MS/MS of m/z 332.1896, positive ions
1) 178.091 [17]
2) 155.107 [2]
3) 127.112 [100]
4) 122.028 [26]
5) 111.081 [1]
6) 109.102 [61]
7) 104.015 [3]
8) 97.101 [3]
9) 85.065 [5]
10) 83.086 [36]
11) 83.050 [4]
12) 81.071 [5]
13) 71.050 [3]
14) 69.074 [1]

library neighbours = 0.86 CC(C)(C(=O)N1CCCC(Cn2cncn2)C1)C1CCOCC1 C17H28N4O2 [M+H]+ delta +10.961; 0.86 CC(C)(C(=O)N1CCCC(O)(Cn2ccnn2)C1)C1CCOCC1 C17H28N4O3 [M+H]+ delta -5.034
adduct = [M+H]+
neutral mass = 331.1817
formula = C16H29NO4S
fragments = 127.112 C8H15O+, 109.102 C8H13+, 83.086 C6H11+
smiles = CC(C)(C(=O)N1CCC(C)(C)S(=O)(=O)CC1)C1CCOCC1
name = 7,7-dimethyl-4-[2-methyl-2-(oxan-4-yl)propanoyl]-1lambda6,4-thiazepane-1,1-dione
instrument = Bruker timsTOF Pro 2
collision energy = 40 eV
ccs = 172.9
